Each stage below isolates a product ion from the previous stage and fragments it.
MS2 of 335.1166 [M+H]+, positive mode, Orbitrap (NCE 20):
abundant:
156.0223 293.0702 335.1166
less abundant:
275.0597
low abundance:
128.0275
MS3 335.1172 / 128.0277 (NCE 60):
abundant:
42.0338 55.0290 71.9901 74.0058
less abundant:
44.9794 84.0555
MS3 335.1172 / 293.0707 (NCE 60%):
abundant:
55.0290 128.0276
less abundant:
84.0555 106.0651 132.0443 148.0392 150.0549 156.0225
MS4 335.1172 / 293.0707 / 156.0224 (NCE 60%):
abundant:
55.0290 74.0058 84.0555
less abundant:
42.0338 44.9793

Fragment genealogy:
C15H19N4O3S+, minus C11H13NO3 gives C4H6N3S+
C15H19N4O3S+, minus C3H6 gives C12H13N4O3S+, minus C7H7NO2 gives C5H6N3OS+
Q: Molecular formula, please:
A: C15H18N4O3S
Q: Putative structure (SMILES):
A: CC(C)OC(=O)c1cccc(NC(=O)CSc2nncn2C)c1
